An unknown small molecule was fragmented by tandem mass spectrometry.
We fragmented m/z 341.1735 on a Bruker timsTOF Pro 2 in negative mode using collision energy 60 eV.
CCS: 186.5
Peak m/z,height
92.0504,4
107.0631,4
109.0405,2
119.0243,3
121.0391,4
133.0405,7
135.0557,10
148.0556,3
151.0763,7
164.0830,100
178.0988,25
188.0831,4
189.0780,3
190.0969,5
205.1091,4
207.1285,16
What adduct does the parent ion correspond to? [M-H]-. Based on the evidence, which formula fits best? C17H22N6O2. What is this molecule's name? 6-[1-(1-cyclopropyl-1H-pyrazole-4-carbonyl)pyrrolidin-3-yl]-2-(dimethylamino)pyrimidin-4-ol. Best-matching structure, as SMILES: CN(C)c1nc(O)cc(C2CCN(C(=O)c3cnn(C4CC4)c3)C2)n1.
